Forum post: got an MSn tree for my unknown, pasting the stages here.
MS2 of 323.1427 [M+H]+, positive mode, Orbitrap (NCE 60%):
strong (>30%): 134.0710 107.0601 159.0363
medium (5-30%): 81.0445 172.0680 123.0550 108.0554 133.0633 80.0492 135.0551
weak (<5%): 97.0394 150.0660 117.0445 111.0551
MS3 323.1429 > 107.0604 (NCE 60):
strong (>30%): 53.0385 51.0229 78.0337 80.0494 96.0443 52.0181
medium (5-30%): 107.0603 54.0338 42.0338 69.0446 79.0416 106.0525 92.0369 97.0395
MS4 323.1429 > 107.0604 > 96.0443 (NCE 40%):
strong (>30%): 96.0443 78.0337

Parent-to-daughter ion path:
C14H17F2N6O+ -(C8H10F2N4O)-> C6H7N2+
{"formula": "C14H16F2N6O", "smiles": "CN(C(=O)c1cn(C)nc1C(F)F)C1CN(c2cnccn2)C1"}
